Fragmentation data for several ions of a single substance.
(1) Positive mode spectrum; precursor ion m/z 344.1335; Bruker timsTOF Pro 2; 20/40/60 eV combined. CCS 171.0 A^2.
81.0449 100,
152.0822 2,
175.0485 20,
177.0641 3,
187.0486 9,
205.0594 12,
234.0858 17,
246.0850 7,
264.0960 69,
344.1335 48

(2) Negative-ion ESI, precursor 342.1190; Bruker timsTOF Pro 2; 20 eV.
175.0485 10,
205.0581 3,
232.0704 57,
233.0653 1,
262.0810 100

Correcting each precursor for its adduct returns 343.1262 from 344.1335 as [M+H]+; 343.1263 from 342.1190 as [M-H]-.
{"formula": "C14H16F3N5O2", "fragments": "from the [M-H]- precursor, 262.0810 C10H11F3N3O2-, 232.0704 C9H9F3N3O-, 175.0485 C7H6F3N2-", "smiles": "c1nc(CN(C)C(=O)Cn2nc(C(F)(F)F)c3c2CCOC3)c[nH]1"}
